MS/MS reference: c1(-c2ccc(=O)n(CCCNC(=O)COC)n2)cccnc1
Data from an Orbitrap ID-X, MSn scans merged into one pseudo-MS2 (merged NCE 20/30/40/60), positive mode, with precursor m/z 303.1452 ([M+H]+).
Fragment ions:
42.034, 3 C2H4N+
44.049, 13 C2H6N+
45.033, 36 C2H5O+
59.049, 2
78.034, 9 C5H4N+
102.055, 23 C4H8NO2+
104.049, 2
130.086, 86 C6H12NO2+
131.060, 10
143.060, 3
157.063, 3 C9H7N3+
158.071, 10 C9H8N3+
159.055, 5
174.066, 3 C9H8N3O+
186.066, 45 C10H8N3O+
214.097, 100 C12H12N3O+
303.146, 9 C15H19N4O3+
